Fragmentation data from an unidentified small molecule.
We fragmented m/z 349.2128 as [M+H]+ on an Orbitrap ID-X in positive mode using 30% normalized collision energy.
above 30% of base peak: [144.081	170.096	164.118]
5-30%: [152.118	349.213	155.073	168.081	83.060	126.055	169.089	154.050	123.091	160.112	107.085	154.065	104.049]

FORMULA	C20H24N6
SMILES	Cn1ccnc1C1CCN(Cc2nnn(-c3ccccc3)c2C2CC2)C1
